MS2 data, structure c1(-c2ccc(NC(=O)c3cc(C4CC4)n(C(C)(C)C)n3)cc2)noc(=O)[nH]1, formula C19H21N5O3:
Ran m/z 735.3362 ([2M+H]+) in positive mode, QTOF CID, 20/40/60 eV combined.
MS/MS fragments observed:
strong (>30%): 368.172 [C19H22N5O3+] 312.111 [C15H14N5O3+] 135.056 [C7H7N2O+]
medium (5-30%): 191.119 [C11H15N2O+]
Ion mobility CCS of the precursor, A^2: 242.5
